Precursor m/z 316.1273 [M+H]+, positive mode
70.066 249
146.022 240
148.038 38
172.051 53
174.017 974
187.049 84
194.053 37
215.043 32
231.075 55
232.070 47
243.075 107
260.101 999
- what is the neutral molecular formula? C14H16F3N3O2
- Parent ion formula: C14H17F3N3O2+
- Structural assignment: CCC(=O)N1CCC(NC(=O)c2ccncc2C(F)(F)F)C1
- Which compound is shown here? N-(1-propanoylpyrrolidin-3-yl)-3-(trifluoromethyl)pyridine-4-carboxamide
- Which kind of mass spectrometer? Bruker timsTOF Pro 2
- CE: 40 eV
- CCS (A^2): 166.0
